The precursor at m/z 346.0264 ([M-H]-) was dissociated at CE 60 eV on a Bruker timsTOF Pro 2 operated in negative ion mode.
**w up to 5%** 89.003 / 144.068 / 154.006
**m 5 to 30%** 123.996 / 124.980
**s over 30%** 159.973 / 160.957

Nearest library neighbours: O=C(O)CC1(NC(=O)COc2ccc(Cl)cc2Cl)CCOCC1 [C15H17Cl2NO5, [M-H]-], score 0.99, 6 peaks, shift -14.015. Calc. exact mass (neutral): 347.0327. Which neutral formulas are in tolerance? C9H8F2N7O4P (-1.9 ppm), C14H15Cl2NO5 (+2.7 ppm), C12H17Cl2F2NO2S (+3.4 ppm), C9H2F5N9O (+9.9 ppm); 110 CHNOPSFCl formulas within 10 ppm. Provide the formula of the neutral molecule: C14H15Cl2NO5. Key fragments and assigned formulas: 160.957 C6H3Cl2O-; 124.980 C6H2ClO-. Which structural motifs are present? carboxylic acid, amide, benzene ring, aryl chloride. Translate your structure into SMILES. O=C(O)CC1(NC(=O)COc2ccc(Cl)cc2Cl)CCOC1.
